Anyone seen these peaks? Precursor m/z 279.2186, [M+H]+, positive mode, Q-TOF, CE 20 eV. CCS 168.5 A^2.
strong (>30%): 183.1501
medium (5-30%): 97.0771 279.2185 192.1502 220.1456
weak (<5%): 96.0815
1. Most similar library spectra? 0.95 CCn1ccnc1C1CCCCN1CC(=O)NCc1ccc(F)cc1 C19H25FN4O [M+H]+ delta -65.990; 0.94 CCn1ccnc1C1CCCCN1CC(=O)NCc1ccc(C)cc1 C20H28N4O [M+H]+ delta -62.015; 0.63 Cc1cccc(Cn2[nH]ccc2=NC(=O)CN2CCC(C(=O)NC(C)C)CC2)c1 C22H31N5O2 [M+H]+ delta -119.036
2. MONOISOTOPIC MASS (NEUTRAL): 278.2107
3. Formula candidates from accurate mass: C12H27FN4O2 (-1.7 ppm), C15H26N4O (+2.4 ppm), C14H31ClN2O (-4.2 ppm), C14H30O5 (+7.2 ppm), C8H23FN10 (+7.9 ppm); 7 CHNOPSFCl formulas within 10 ppm
4. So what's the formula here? C15H26N4O
5. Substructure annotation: amide, tertiary amine, piperidine, imidazole
6. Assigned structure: CCCNC(=O)CN1CCCCC1c1nccn1CC
